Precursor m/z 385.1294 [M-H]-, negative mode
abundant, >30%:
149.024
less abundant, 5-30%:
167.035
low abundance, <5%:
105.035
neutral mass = 386.1366
formula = C21H22O7
fragments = 167.035 C8H7O4-; 149.024 C8H5O3-
class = Benzene and substituted derivatives / Benzoic acids and derivatives
np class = Polyketides; Chromanes; Azaphilones
smiles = CC=CC1=CC2=CC(=O)C(C)(O)C(OC(=O)c3c(C)cc(O)cc3O)C2CO1
main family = Trichocomaceae
instrument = Orbitrap ID-X
collision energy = 20% (normalized)
